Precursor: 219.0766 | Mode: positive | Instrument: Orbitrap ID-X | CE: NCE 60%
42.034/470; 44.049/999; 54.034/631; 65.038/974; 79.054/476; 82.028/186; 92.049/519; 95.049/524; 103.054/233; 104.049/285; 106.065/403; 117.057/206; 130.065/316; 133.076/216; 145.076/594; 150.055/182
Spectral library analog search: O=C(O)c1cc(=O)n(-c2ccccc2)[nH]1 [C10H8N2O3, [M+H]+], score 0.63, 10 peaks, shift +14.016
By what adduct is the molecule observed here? [M+H]+
Formula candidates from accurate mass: C11H10N2O3 (+0.8 ppm), C9H12F2N2S (+1.8 ppm), C6H13F3N2OS (-3.4 ppm), C6H11ClN6O (+4.8 ppm); 7 CHNOPSFCl formulas within 5 ppm
Formula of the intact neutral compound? C11H10N2O3
Elucidated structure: CC1=NN(c2ccc(C(=O)O)cc2)C(=O)C1
